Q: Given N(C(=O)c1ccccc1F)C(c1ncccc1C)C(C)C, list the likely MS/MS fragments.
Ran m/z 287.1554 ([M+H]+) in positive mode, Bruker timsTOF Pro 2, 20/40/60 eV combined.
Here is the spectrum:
strong (>30%): 148.1126 [C10H14N+] 287.1556 [C17H20FN2O+]
medium (5-30%): 106.0656 [C7H8N+] 107.0733 [C7H9N+] 118.0658 123.0246 [C7H4FO+] 132.0814 133.0884 [C9H11N+]
